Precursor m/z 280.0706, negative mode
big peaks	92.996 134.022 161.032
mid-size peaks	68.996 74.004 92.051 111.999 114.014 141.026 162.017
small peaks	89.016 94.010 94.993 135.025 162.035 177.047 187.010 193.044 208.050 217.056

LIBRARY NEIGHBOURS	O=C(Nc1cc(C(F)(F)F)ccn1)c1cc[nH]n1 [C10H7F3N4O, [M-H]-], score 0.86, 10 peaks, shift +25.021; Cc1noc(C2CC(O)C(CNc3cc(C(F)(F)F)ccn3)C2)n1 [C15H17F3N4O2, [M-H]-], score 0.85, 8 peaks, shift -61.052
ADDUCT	[M-H]-
NEUTRAL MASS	281.0776
FORMULA	C13H10F3N3O
PRECURSOR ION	C13H9F3N3O-
FRAGMENTS	161.032 C6H4F3N2-; 74.004 C5N-; 68.996 CF3-
GROUPS	amide; pyridine; trifluoromethyl
SMILES	Cc1ncccc1C(=O)Nc1cc(C(F)(F)F)ccn1
INSTRUMENT	Bruker timsTOF Pro 2
COLLISION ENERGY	60 eV
CCS	158.6
